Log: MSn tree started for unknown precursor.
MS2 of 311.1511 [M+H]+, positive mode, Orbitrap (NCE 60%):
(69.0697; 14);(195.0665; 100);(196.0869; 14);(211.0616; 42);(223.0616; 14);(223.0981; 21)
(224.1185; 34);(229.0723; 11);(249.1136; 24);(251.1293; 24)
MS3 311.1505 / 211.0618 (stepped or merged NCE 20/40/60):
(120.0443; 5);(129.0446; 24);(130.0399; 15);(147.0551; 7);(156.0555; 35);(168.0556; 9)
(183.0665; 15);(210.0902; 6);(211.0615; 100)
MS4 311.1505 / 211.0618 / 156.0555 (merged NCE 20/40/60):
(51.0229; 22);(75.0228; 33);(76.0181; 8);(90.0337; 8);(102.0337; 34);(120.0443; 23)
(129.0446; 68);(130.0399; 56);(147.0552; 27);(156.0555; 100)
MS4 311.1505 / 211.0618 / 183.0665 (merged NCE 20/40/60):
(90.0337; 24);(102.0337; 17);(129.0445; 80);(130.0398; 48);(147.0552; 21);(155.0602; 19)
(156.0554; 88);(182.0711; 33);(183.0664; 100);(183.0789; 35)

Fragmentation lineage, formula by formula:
C17H19N4O2+, minus C6H12O gives C11H7N4O+, minus C2HNO gives C9H6N3+
C17H19N4O2+, minus C6H12O gives C11H7N4O+, minus CO gives C10H7N4+
- What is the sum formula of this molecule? C17H18N4O2
- Compound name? methyl cyano[3-(1-piperidinyl)-2-quinoxalinyl]acetate
- Give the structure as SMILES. COC(=O)C(C#N)c1nc2ccccc2nc1N1CCCCC1
